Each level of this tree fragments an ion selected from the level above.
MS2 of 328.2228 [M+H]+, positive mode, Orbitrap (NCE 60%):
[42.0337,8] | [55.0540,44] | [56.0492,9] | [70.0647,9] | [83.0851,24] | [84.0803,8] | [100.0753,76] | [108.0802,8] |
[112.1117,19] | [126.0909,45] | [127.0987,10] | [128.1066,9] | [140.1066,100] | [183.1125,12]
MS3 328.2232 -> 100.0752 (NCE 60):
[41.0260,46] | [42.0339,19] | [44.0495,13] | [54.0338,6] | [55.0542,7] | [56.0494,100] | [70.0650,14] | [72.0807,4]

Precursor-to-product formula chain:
C16H30N3O4+ -(C11H20N2O3)-> C5H10NO+
Q: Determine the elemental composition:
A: C16H29N3O4
Q: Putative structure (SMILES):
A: CC1CCN(C(=O)C(=O)NCC(C)(O)CN2CCOCC2)CC1
